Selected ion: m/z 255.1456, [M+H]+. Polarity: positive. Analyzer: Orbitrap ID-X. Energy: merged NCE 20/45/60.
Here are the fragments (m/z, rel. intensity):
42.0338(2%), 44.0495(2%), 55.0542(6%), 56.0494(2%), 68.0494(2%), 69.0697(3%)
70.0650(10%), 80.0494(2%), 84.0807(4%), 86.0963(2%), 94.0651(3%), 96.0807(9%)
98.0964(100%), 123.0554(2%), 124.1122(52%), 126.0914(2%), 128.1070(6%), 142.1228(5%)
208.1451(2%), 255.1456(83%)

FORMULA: C11H18N4O3
DIAGNOSTIC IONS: 84.0807 = tetrahydropyridinium (piperidine type)
CLASS: Allyl-type 1,3-dipolar organic compounds / Organic nitro compounds
NAME: Pimonidazole
SMILES: O=[N+]([O-])c1nccn1CC(O)CN1CCCCC1
